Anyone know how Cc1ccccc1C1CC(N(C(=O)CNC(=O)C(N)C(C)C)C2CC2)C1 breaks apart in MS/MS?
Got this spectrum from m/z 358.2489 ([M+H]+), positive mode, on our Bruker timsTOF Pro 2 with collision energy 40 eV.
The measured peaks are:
259.1814  27 = C16H23N2O+, 202.1595  254 = C14H20N+, 145.1017  999 = C11H13+, 143.0861  32 = C11H11+, 130.0782  85 = C10H10+, 117.0705  83 = C9H9+, 105.0705  84 = C8H9+, 91.0550  23 = C7H7+, 72.0816  122 = C4H10N+
Collision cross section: 186.8
